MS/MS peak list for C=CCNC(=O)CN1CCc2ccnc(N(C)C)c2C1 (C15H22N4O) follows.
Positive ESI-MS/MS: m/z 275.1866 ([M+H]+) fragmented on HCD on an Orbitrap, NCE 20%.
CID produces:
strong (>30%): 190.134 275.187
medium (5-30%): 149.107 161.107 204.113
weak (<5%): 127.086 151.123 218.129
